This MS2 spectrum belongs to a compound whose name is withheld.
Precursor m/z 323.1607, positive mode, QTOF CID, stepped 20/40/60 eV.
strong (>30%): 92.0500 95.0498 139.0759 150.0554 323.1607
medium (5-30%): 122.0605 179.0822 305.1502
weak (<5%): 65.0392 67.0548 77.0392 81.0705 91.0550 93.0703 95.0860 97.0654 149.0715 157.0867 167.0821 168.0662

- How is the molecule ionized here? [M+H]+
- Top-ranked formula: C16H22N2O5
- Resolved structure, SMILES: COc1cc(C)cnc1C(=O)NCC(C(=O)O)C1CCOCC1
- State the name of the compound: 3-[(3-methoxy-5-methylpyridin-2-yl)formamido]-2-(oxan-4-yl)propanoic acid
